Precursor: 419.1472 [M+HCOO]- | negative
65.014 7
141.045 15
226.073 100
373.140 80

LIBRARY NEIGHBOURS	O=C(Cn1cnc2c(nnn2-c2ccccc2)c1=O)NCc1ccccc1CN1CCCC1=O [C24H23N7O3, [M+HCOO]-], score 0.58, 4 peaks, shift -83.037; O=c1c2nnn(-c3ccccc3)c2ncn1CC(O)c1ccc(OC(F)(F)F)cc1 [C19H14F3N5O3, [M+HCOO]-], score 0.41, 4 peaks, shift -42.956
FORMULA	C20H18N6O2
FRAGMENTS	373.140 C20H17N6O2-; 226.073 C11H8N5O-; 65.014 C3HN2-
SMILES	NC(=O)CC(Nc1nc2c(cnn2-c2ccccc2)c(=O)[nH]1)c1ccccc1
INSTRUMENT	Orbitrap ID-X
COLLISION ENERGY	stepped or merged NCE 15/20/60
